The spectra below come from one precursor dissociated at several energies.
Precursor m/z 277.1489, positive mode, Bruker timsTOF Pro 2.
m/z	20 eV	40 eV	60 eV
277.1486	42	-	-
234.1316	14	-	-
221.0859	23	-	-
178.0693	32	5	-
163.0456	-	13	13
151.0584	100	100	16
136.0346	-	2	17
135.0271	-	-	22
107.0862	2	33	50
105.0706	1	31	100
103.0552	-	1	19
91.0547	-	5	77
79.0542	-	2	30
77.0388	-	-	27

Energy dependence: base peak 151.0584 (C9H11S+) at low CE -> 105.0706 (C8H9+) at high CE.
Give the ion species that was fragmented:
[M+H]+
Annotated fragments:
221.0859 C10H13N4S+, 151.0584 C9H11S+, 136.0346 C8H8S+, 135.0271 C8H7S+, 107.0862 C8H11+, 105.0706 C8H9+, 103.0552 C8H7+, 91.0547 C7H7+
Anyone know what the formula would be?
C14H20N4S
Exam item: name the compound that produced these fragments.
1-butyl-5-{[(3,4-dimethylphenyl)sulfanyl]methyl}-1H-1,2,3,4-tetrazole
Molecular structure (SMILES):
CCCCn1nnnc1CSc1ccc(C)c(C)c1
